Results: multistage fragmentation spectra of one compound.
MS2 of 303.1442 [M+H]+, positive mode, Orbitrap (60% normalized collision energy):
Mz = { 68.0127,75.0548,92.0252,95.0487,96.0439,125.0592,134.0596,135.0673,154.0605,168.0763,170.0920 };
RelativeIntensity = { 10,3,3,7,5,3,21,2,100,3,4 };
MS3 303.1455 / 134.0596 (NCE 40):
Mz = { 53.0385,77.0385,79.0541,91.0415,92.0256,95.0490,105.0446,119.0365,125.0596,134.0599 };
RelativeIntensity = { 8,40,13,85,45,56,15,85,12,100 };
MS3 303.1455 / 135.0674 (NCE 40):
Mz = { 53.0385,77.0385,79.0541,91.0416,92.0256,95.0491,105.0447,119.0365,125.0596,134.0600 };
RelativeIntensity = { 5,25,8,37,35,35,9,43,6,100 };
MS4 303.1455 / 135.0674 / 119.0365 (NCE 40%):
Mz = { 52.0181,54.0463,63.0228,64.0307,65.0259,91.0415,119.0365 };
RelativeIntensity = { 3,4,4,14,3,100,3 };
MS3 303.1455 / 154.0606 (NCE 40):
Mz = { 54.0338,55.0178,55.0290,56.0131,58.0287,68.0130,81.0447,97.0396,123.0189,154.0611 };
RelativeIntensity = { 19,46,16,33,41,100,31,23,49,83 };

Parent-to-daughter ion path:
C15H19N4O3+, minus C7H11N3O2 gives C8H8NO+
C15H19N4O3+, minus C9H12O3 gives C6H7N4+
C15H19N4O3+, minus C9H11NO gives C6H8N3O2+
Q: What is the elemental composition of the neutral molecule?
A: C15H18N4O3
Q: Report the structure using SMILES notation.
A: CCN(N=Cc1ccc(OC)cc1)c1cc(=O)n(C)c(=O)[nH]1
Q: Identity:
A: 4-methoxybenzaldehyde ethyl(1-methyl-2,6-dioxo-1,2,3,6-tetrahydropyrimidin-4-yl)hydrazone
